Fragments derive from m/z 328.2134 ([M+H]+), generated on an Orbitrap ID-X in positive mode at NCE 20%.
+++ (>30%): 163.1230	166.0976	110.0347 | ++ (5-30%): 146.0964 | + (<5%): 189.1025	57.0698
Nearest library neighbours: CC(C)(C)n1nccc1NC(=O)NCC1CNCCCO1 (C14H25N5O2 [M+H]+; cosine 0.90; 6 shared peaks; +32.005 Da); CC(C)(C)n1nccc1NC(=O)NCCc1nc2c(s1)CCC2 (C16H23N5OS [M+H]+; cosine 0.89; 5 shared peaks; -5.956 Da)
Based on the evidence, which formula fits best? C18H25N5O
Best-matching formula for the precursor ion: C18H26N5O+
Which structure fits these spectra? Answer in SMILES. CN1CCN(C(=O)Nc2cnn(C(C)(C)C)c2)Cc2ccccc21
